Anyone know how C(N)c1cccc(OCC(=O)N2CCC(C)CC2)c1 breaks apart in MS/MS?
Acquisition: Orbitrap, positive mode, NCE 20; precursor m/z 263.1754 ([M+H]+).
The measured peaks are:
m/z 263.1763|3.1[C15H23N2O2+] 246.1489|93.1[C15H20NO2+] 218.1542|61.6[C14H20NO+] 178.0864|2.6[C10H12NO2+] 149.0598|4.7[C9H9O2+] 121.0648|17.1[C8H9O+] 111.1043|2.5[C7H13N+] 110.0965|8.5[C7H12N+] 98.0964|100.0[C6H12N+]
